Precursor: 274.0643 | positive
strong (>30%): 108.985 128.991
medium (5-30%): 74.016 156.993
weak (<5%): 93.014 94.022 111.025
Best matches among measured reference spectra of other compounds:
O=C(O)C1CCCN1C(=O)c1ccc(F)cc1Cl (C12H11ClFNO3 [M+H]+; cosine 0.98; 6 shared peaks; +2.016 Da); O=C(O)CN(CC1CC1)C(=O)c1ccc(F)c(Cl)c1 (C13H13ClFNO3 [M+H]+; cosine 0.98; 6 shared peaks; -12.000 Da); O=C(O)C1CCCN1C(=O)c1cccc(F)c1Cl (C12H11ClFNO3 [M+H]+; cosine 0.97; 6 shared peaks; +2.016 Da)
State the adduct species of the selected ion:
[M+H]+
Possible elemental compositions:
C13H11N3O2S (-0.6 ppm), C12H13ClFNO3 (+0.8 ppm), C10H12ClF4NO (+9.8 ppm); 34 CHNOPSFCl formulas within 10 ppm
What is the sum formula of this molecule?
C12H13ClFNO3
Major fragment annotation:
128.991 C6H3ClF+; 94.022 C6H3F+; 93.014 C6H2F+
Predicted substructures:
carboxylic acid, amide, benzene ring, aryl fluoride, aryl chloride
Proposed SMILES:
CCC(C(=O)O)N(C)C(=O)c1ccc(Cl)c(F)c1
Instrument:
Bruker timsTOF Pro 2
Collision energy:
60 eV
Collision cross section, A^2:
157.2
